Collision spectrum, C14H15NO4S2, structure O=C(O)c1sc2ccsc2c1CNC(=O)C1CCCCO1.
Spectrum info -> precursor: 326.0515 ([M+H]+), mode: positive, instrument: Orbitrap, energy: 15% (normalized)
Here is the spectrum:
(85.065; 0.18) <C5H9O+>, (114.091; 0.02) <C6H12NO+>, (142.086; 0.06) <C7H12NO2+>, (152.983; 0.25) <C7H5S2+>, (195.988; 1.00) <C8H6NOS2+>, (196.972; 0.28) <C8H5O2S2+>, (213.999; 0.02) <C8H8NO2S2+>, (282.062; 0.11) <C13H16NO2S2+>, (308.041; 0.56) <C14H14NO3S2+>, (326.051; 0.26) <C14H16NO4S2+>
